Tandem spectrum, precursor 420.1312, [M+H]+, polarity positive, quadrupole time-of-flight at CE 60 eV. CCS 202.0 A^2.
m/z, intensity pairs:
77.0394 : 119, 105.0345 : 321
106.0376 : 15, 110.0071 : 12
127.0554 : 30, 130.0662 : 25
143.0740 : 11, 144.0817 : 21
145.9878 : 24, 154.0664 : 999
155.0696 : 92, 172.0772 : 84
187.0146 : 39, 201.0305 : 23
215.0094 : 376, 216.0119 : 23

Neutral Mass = 419.1228
Precursor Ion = C19H20F2N5O2S+
Formula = C19H19F2N5O2S
Rdbe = 12
Groups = amide, aniline nitrogen, benzene ring, pyrrolidine, thiophene, pyrazole
Smiles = Cn1nc(C(F)F)c2cc(C(=O)NC3CCN(c4ccccc4C(N)=O)C3)sc21
